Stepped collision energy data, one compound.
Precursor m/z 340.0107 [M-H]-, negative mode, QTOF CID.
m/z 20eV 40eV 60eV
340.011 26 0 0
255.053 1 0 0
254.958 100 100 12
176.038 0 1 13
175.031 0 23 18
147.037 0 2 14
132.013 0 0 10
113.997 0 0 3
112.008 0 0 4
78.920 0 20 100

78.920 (Br-) becomes the base peak at high energy, while 254.958 (C9H5BrFN2O-) holds that role at low energy.
Question: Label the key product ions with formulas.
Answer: 254.958 C9H5BrFN2O-; 175.031 C9H4FN2O-; 147.037 C8H4FN2-; 132.013 C7HFN2-; 78.920 Br-
Question: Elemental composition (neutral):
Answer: C13H13BrFN3O2
Question: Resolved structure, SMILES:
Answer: CC(C)NC(=O)Cc1nc2cc(F)c(Br)cc2c(=O)[nH]1
